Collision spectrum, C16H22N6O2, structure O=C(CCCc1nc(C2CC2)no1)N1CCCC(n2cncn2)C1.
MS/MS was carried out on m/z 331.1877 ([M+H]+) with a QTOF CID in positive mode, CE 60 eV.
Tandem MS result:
MAJOR, >30%	83.061 [C4H7N2+] 84.081 [C5H10N+]
MODERATE, 5-30%	80.050 [C5H6N+] 95.060 [C5H7N2+] 96.044 [C5H6NO+] 108.045 [C6H6NO+] 138.092 [C8H12NO+] 151.088 [C8H11N2O+]
MINOR, <5%	79.055 81.045 [C4H5N2+] 82.066 [C5H8N+] 84.045 [C4H6NO+] 92.049 [C6H6N+] 97.077 [C5H9N2+] 109.040 [C5H5N2O+] 111.055 [C5H7N2O+] 123.056 [C6H7N2O+] 123.092 [C7H11N2+] 125.071 [C6H9N2O+] 137.072 [C7H9N2O+]
